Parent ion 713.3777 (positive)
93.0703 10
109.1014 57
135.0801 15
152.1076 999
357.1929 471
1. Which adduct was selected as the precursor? [2M+H]+
2. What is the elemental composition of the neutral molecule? C19H24N4O3
3. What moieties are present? amide, secondary amine, benzene ring, piperidine, pyrrolidine
4. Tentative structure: Cc1noc(COc2ccc(NC(=O)CC3CC4CCC(C3)N4)cc2)n1
5. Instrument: Bruker timsTOF Pro 2
6. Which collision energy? 60 eV
7. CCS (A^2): 260.6
